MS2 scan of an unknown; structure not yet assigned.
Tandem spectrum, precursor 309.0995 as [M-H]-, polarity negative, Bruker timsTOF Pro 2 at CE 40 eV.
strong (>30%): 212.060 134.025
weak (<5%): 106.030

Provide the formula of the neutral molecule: C16H14N4O3. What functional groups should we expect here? amide; benzene ring; pyridine. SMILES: Cc1nnc(COc2ccc(NC(=O)c3ccncc3)cc2)o1.
